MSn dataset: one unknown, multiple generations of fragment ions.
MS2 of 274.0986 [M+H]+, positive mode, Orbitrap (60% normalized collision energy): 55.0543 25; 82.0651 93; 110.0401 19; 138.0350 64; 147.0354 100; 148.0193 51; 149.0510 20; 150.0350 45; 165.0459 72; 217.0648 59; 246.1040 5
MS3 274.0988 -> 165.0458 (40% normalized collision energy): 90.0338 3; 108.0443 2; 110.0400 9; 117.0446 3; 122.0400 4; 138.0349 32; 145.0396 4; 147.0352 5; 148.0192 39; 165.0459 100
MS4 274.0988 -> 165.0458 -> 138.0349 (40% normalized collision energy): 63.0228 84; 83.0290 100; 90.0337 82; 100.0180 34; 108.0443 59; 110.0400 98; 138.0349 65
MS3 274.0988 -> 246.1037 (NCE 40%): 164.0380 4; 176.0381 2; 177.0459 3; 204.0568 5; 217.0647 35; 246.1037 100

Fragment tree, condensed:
C14H13FN3O2+ -(C6H7NO)-> C8H6FN2O+ -(CHN)-> C7H5FNO+
C14H13FN3O2+ -(CO)-> C13H13FN3O+
1. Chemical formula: C14H12FN3O2
2. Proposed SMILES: CCCc1nc(-c2nc3cccc(F)c3c(=O)[nH]2)co1
